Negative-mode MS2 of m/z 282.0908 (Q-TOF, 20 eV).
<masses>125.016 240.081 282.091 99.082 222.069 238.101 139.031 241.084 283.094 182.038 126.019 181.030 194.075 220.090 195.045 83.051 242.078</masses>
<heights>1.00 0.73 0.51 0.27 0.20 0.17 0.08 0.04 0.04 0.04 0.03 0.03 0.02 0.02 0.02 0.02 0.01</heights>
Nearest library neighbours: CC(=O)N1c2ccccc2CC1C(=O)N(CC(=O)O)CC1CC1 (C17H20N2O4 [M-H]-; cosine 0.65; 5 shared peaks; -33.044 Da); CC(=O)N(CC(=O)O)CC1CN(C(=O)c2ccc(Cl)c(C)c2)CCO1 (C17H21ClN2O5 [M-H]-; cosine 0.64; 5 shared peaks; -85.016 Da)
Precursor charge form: [M-H]-
Possible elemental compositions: C13H10FN7 (-0.3 ppm), C14H18ClNO3 (+2.0 ppm), C13H18NO4P (+2.6 ppm), C12H20ClF2NS (+2.7 ppm); 30 CHNOPSFCl formulas within 10 ppm
Candidate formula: C14H18ClNO3
Which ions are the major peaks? 240.081 C12H15ClNO2-; 238.101 C13H17ClNO-; 222.069 C12H13ClNO-; 182.038 C9H9ClNO-; 125.016 C7H6Cl-; 99.082 C6H11O-
What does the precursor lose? C2H2O (ketene) to 240.081, CO2 (carbon dioxide) to 238.101
Functional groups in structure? carboxylic acid; amide; benzene ring; aryl chloride
Connectivity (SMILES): CC(=O)N(Cc1ccc(Cl)cc1)C(C(=O)O)C(C)C
